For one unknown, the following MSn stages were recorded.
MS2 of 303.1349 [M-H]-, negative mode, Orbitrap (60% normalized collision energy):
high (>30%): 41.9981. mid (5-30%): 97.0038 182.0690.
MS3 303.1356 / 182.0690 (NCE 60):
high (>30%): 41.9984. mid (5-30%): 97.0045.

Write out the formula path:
C16H19N2O4-, minus C8H9O gives C8H10N2O3-
{"formula": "C16H20N2O4", "smiles": "COc1cccc(CC2NC(=O)N(C3CCOC3C)C2=O)c1"}
